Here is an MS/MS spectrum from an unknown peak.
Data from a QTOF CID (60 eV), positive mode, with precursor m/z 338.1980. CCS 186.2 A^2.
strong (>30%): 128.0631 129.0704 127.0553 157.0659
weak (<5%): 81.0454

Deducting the [M+H]+ adduct from the precursor gives 338.1980 - 1.0073 = 337.1907 Da.
Formula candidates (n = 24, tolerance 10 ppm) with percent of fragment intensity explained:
C19H23N5O +1.4 ppm, 100%
C16H24FN5O2 -2.0 ppm, 100%
C17H28N3O2P -3.5 ppm, 100%
C16H27N5OS -8.6 ppm, 100%
Equal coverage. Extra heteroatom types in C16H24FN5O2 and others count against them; C19H23N5O stands (+1.4 ppm, RDBE 11).
Consistent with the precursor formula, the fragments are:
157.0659 C11H9O+, loss of C8H15N5
129.0704 C10H9+, loss of C9H15N5O
128.0631 C10H8+, loss of C9H16N5O
127.0553 C10H7+, loss of C9H17N5O
Fragment-to-structure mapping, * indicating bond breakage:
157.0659 *C(=O)c1ccc2c(c1)CCC=C2
129.0704 *c1ccc2c(c1)CCC=C2
128.0631 *c1ccc2c(c1)CCC=C2
127.0553 *c1ccc2c(c1)CCC=C2
It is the C19H23N5O compound drawn as CN(C)C1CN(C(=O)c2ccc3c(c2)CCC=C3)CC1n1ccnn1.
